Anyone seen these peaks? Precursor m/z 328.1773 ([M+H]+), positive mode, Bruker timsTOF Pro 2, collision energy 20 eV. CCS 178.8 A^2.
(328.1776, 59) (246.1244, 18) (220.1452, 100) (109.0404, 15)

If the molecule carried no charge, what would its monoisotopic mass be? 327.1695
Which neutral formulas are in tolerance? C17H21N5O2 (+1.5 ppm), C13H29NO6S (-4.7 ppm), C10H26N5O5P (+8.8 ppm), C14H25N5O2S (-8.8 ppm), C14H31ClNO3P (-9.1 ppm); 30 CHNOPSFCl formulas within 10 ppm
MolecularFormula: C17H21N5O2
Assigned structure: C12CCCC1(c1nnc(C3CC3)o1)CN(C(=O)c1cn[nH]c1C)C2
